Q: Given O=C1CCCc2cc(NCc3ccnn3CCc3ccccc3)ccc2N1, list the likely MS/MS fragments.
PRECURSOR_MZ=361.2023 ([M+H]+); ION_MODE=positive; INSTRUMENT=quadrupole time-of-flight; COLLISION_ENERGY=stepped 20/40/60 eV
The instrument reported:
<MZ>81.046 103.055 104.063 105.071 117.071 185.109 189.103 361.203</MZ>
<intensity>9 7 9 41 8 69 14 100</intensity>
CCS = 192.8
